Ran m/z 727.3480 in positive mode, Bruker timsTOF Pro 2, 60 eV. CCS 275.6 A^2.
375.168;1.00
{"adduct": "[2M+Na]+", "formula": "C21H24N2O3", "rdbe": "11"}
